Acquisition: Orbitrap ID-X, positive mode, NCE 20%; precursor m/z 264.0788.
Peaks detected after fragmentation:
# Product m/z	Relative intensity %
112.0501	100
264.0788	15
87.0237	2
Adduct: [M+H]+
Formula: C9H11F2N3O4
Precursor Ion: C9H12F2N3O4+
Fragments: 112.0501 C4H6N3O+
Class: Nucleosides, nucleotides, and analogues > Pyrimidine nucleosides > Pyrimidine 2-deoxyribonucleosides
Name: gemcitabine
Smiles: Nc1ccn(C2OC(CO)C(O)C2(F)F)c(=O)n1
Main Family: Trichocomaceae
